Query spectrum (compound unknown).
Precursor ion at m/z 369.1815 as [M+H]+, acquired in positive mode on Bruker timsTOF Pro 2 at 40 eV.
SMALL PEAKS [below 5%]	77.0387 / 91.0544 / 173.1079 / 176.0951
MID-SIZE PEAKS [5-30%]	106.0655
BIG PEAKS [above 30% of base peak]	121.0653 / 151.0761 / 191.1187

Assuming [M+H]+, subtracting the adduct gives 369.1815 - 1.0073 = 368.1742 Da for the neutral.
70 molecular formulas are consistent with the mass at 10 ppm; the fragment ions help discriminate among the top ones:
C14H24N8O2S -0.2 ppm, 100%
C18H25FN2O5 -1.4 ppm, 100%
C21H24N2O4 +1.7 ppm, 100%
Tied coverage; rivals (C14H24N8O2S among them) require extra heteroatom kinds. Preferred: C21H24N2O4, +1.7 ppm, RDBE 11.
Fragment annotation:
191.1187 C11H15N2O+, loss of C10H10O3
151.0761 C9H11O2+, loss of C12H14N2O2
121.0653 C8H9O+, loss of C13H16N2O3; methoxybenzyl
106.0655 C7H8N+, loss of C14H17NO4
91.0544 C7H7+, loss of C14H18N2O4; benzyl/tropylium
Give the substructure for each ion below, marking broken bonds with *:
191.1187 *Nc1ccc(N2CCCC2=O)c(C)c1
151.0761 *Cc1ccc(OC)cc1OC
106.0655 *Nc1ccc(*)c(C)c1
91.0544 *c1ccc(*)c(C)c1
Everything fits c1(OC)cc(OC)ccc1CC(=O)Nc1ccc(N2CCCC2=O)c(C)c1, a C21H24N2O4 molecule.
